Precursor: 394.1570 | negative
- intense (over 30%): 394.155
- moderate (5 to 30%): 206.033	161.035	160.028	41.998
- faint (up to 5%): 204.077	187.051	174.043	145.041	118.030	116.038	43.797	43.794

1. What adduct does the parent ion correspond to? [M-H]-
2. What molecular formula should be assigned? C22H22FN3O3
3. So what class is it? Carbonyl compounds
4. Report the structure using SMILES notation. O=C(c1ccc(F)cc1)C1CCN(CCn2c(=O)[nH]c3ccccc3c2=O)CC1
5. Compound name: Ketanserin
6. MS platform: Orbitrap ID-X
7. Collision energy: merged NCE 20/60
